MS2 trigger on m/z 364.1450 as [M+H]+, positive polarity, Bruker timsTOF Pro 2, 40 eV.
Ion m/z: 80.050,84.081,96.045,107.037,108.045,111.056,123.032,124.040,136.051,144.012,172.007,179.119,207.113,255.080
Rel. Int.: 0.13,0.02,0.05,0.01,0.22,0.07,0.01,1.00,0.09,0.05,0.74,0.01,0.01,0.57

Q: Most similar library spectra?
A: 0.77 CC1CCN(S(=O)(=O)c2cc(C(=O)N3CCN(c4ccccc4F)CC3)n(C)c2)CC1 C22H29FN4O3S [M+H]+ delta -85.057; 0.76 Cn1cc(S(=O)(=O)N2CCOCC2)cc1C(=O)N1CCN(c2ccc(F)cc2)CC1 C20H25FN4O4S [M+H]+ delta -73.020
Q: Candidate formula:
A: C16H21N5O3S
Q: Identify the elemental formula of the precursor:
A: C16H22N5O3S+
Q: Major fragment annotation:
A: 255.080 C11H15N2O3S+, 172.007 C6H6NO3S+, 144.012 C5H6NO2S+, 136.051 C6H6N3O+, 108.045 C6H6NO+, 80.050 C5H6N+
Q: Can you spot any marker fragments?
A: 84.081 = tetrahydropyridinium (piperidine type)
Q: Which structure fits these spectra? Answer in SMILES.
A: Cc1nnccc1NC(=O)c1cc(S(=O)(=O)N2CCCCC2)cn1C
